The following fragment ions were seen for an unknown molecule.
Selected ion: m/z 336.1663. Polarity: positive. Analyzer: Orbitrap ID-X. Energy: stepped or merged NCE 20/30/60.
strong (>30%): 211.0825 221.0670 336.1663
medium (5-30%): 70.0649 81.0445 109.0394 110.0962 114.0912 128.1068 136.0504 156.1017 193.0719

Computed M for [M+H]+: 336.1663 - 1.0073 = 335.1590
Searched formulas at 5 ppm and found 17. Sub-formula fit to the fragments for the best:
C13H23F2N5OS -0.3 ppm, 79%
C15H29NO3S2 +0.4 ppm, 71%
C15H21N5O4 -1.0 ppm, 100%
C10H22ClN9O2 +1.6 ppm, 80%
Record: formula C15H21N5O4; mass accuracy -1.0 ppm; RDBE 8; chosen by fragment support.
Diagnostic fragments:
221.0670 C9H9N4O3+, loss of C6H13NO
193.0719 C8H9N4O2+, loss of C7H13NO2
128.1068 C7H14NO+, loss of C8H8N4O3
110.0962 C7H12N+, loss of C8H10N4O4
70.0649 C4H8N+, loss of C11H14N4O4
Conclusion: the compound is CC1CN(C(=O)Cn2cnc3c2c(=O)n(C)c(=O)n3C)CC(C)O1, formula C15H21N5O4.
Compound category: Imidazopyrimidines
